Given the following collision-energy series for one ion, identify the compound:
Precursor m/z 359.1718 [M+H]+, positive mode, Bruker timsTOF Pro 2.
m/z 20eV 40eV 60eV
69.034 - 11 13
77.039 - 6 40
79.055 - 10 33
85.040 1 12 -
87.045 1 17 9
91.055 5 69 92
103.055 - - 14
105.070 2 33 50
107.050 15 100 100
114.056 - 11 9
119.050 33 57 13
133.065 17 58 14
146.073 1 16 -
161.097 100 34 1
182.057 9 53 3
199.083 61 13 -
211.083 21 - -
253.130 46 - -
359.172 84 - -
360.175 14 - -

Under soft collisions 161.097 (C11H13O+) leads; under hard collisions 107.050 (C7H7O+) leads.
What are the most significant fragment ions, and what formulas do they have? 211.083 C8H11N4O3+; 199.083 C7H11N4O3+; 182.057 C7H8N3O3+; 161.097 C11H13O+; 133.065 C9H9O+; 119.050 C8H7O+; 107.050 C7H7O+; 105.070 C8H9+. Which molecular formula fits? C18H22N4O4. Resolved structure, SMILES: O=C(NCc1ccccc1OCC1CC1)c1cn(C2COCC2O)nn1.
